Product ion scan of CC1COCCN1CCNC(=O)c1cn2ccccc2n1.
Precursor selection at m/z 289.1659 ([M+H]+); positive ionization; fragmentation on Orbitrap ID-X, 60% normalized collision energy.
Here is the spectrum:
- MAJOR (above 30% of base peak): 144.0553 [C8H6N3+] 163.0499
- MODERATE (5-30%): 45.0333 [C2H5O+] 117.0444 [C7H5N2+] 145.0395 [C8H5N2O+] 188.0817 [C10H10N3O+]
- MINOR (below 5%): 70.0649 [C4H8N+] 128.1068 [C7H14NO+]
